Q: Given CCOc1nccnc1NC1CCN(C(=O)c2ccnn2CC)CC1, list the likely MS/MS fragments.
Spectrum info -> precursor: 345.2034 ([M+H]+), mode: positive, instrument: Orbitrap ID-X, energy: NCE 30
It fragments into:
30-100% | 206.1287 [C11H16N3O+]; 123.0549 [C6H7N2O+]
5-30% | 345.2015 [C17H25N6O2+]; 110.0596 [C6H8NO+]; 67.0538 [C5H7+]
0-5% | 317.1745; 178.0973 [C9H12N3O+]; 152.0815 [C7H10N3O+]; 140.0815 [C6H10N3O+]; 112.0501 [C4H6N3O+]; 109.0757 [C6H9N2+]
